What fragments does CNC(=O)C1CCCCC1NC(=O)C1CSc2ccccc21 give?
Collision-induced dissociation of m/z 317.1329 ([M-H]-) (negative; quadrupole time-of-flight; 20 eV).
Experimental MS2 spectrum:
strong (>30%): 135.027 181.099 317.134
medium (5-30%): 155.119
